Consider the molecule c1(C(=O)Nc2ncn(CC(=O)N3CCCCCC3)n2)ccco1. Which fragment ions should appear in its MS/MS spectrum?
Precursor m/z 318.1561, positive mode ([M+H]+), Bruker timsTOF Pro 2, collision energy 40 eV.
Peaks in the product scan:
strong (>30%): 98.097 [C6H12N+] 300.146 [C15H18N5O2+]
medium (5-30%): 95.013 [C5H3O2+] 112.113 [C7H14N+] 140.108 [C8H14NO+] 318.157 [C15H20N5O3+]
CCS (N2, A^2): 178.5
